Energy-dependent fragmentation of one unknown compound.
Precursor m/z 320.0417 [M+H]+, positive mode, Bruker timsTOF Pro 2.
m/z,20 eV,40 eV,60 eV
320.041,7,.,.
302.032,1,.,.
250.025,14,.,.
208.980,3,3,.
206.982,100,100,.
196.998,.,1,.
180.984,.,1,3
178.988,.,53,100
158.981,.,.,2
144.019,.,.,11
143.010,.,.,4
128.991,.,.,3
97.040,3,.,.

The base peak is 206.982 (C8H3ClF3O+) when the collision energy is low and 178.988 (C7H3ClF3+) when it is high.
Annotate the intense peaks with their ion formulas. 250.025 C10H8ClF3NO+; 206.982 C8H3ClF3O+; 178.988 C7H3ClF3+
What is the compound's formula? C12H9ClF3N3O2
Give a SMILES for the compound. CC(NC(=O)c1cc(Cl)cc(C(F)(F)F)c1)c1ncon1
